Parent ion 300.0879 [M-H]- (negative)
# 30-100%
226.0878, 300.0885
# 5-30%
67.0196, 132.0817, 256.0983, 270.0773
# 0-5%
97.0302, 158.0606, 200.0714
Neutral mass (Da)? 301.0950. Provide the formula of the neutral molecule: C16H15NO5. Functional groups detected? carboxylic acid; amide; alcohol; benzene ring; furan. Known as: rac-(1R,2R)-2-{4-[5-(hydroxymethyl)furan-3-amido]phenyl}cyclopropane-1-carboxylic acid. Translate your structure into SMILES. O=C(Nc1ccc(C2CC2C(=O)O)cc1)c1coc(CO)c1. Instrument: Bruker timsTOF Pro 2. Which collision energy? stepped 20/40/60 eV. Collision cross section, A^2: 167.0.
